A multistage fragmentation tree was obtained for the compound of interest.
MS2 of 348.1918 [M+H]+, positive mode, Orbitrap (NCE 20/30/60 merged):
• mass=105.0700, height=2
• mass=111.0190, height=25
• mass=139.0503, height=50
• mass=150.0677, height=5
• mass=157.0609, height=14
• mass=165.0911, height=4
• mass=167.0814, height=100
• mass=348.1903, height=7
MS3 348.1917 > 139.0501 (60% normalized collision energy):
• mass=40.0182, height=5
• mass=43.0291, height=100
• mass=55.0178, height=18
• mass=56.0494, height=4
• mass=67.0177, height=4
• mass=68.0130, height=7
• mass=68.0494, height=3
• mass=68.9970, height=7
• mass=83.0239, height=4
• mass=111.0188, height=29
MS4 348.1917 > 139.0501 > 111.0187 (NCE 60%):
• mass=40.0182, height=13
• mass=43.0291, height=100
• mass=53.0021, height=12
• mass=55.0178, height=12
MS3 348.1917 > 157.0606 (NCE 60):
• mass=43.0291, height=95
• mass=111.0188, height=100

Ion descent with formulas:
C18H26N3O4+ -(C12H19NO2)-> C6H7N2O2+ -(C2H4)-> C4H3N2O2+
MolecularFormula:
C18H25N3O4
Structure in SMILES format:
C(C)Oc1nn(CC)cc1C(=O)NCCc1ccc(OC)c(OC)c1
